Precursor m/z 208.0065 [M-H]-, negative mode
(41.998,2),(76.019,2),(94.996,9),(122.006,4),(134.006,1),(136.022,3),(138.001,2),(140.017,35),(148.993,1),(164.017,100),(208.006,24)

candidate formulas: C6H5F2NO5 (+0.9 ppm), C7H9F2NS2 (-3.2 ppm), C9H7NO3S (-4.2 ppm)
formula: C9H7NO3S
neutral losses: CO2 (carbon dioxide) to 164.017
diagnostic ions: 41.998 = cyanate
smiles: O=C1CSc2cc(C(=O)O)ccc2N1
name: 3-oxo-3,4-dihydro-2H-1,4-benzothiazine-7-carboxylic acid
instrument: Orbitrap ID-X
collision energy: merged NCE 20/30/60
